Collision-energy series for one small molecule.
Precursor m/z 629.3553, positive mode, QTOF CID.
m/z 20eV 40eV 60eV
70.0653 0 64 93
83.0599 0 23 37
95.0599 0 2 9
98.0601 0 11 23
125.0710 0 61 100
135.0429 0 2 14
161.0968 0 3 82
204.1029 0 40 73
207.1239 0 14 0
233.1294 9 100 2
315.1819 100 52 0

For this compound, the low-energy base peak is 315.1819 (C17H23N4O2+) and the high-energy base peak is 125.0710 (C6H9N2O+).
Ionization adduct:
[2M+H]+
Fragment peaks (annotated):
315.1819 C17H23N4O2+, 233.1294 C13H17N2O2+, 207.1239 C10H15N4O+, 204.1029 C12H14NO2+, 161.0968 C11H13O+, 125.0710 C6H9N2O+, 98.0601 C5H8NO+, 83.0599 C4H7N2+
Suggest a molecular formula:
C17H22N4O2
Best-matching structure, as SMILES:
COc1ccc(C2CCCN2C(=O)NCc2c[nH]nc2C)cc1
